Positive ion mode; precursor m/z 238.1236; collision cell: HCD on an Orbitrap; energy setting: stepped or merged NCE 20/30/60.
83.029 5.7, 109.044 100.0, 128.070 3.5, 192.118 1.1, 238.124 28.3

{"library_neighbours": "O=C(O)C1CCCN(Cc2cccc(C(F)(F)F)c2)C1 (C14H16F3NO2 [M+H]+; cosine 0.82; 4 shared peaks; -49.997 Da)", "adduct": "[M+H]+", "formula": "C13H16FNO2", "fragments": "128.070 C6H10NO2+, 109.044 C7H6F+", "diagnostic_ions": "109.044 = fluorobenzyl", "smiles": "O=C(O)C1CCCCN1Cc1ccc(F)cc1"}
